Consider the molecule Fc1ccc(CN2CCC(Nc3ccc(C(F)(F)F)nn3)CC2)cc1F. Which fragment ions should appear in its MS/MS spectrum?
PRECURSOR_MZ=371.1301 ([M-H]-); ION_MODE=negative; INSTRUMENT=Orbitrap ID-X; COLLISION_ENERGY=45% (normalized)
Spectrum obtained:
high: [162.0283 [C5H3F3N3-] 371.1283 [C17H16F5N4-] 68.9955 [CF3-]]
mid: [94.0098 77.0144 [C4HN2-] 127.0364 [C7H5F2-] 148.0253 [C5H3F3N2-] 113.0207 [C6H3F2-] 114.0160 [C5H2F2N-] 87.0051 168.0631 [C9H8F2N-] 50.0034 188.0440 [C7H5F3N3-] 156.0697 166.0479 [C9H6F2N-]]
low: [134.0223 113.0083]
